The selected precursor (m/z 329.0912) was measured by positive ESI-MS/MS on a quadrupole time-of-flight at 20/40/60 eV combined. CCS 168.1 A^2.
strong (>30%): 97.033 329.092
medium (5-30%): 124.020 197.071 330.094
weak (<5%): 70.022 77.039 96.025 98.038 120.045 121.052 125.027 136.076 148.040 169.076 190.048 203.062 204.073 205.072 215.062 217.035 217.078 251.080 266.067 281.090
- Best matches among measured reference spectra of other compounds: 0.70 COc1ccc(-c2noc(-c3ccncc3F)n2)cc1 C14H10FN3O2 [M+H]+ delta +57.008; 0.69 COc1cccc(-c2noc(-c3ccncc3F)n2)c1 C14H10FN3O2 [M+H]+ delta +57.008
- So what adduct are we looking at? [M+H]+
- Which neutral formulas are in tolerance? C15H13ClN6O (0.0 ppm), C15H12F4N2O2 (+1.3 ppm), C14H17ClF4O2 (-4.3 ppm), C10H21N2O6PS (-5.7 ppm), C12H16F4N2O2S (-9.0 ppm); 83 CHNOPSFCl formulas within 10 ppm
- Neutral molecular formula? C15H12F4N2O2
- Can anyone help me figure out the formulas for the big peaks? 281.090 C14H12F3N2O+; 266.067 C13H9F3N2O+; 217.035 C9H6F3NO2+; 197.071 C12H9N2O+; 148.040 C8H6NO2+; 124.020 C6H3FNO+; 120.045 C7H6NO+; 97.033 C5H4FN+
- Unsaturation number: 9
- Structure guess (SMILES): COc1ccccc1N(CC(F)(F)F)C(=O)c1ccncc1F
